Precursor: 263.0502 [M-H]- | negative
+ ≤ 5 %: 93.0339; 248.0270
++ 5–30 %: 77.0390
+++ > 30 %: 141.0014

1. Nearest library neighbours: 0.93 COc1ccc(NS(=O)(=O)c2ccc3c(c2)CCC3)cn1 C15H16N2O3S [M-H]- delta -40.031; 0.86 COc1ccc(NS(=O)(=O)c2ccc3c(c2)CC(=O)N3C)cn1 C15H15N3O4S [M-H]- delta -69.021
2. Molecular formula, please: C12H12N2O3S
3. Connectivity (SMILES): COc1ccc(NS(=O)(=O)c2ccccc2)cn1
4. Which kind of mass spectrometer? Bruker timsTOF Pro 2
5. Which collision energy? 40 eV
6. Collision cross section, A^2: 167.3
